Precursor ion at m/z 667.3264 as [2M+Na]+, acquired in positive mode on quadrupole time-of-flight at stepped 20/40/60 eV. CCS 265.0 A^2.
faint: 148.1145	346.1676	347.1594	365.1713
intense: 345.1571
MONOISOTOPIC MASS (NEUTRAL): 322.1681
Parent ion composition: C40H44N4NaO4+
What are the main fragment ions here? 345.1571 C20H22N2NaO2+
m/z 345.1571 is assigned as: C20H22N2NaO2+
Neutral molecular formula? C20H22N2O2
Double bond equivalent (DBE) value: 11
Can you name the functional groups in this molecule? amide; benzene ring
Give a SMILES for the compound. NC(=O)c1cccc(C(=O)NC2CCC(c3ccccc3)CC2)c1
Exam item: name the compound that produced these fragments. N1-(4-phenylcyclohexyl)benzene-1,3-dicarboxamide
